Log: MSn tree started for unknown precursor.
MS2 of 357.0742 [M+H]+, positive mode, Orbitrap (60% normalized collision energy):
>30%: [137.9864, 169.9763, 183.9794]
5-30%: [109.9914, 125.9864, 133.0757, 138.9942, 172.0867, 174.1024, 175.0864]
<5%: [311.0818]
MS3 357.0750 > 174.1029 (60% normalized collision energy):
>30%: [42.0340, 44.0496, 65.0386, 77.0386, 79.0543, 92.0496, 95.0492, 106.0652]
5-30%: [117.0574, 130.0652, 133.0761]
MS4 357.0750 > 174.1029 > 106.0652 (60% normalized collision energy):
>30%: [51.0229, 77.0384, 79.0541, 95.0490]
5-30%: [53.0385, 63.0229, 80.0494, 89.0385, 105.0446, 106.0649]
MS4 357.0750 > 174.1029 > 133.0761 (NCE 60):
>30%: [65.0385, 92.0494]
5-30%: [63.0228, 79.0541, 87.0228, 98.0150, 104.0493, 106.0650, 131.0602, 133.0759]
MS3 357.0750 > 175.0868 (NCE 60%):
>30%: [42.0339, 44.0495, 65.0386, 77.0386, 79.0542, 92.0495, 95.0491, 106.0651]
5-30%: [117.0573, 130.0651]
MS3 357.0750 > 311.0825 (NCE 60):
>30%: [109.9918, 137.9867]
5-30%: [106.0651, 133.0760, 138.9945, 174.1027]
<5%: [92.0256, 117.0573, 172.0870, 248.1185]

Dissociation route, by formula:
C17H14ClN4O3+ -(C7H2ClNO3)-> C10H12N3+ -(C2H3N)-> C8H9N2+
C17H14ClN4O3+ -(NO2)-> C17H14ClN3O+
What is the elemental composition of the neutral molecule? C17H13ClN4O3. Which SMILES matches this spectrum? Cc1cc(NC(=O)c2cc([N+](=O)[O-])ccc2Cl)n(-c2ccccc2)n1.
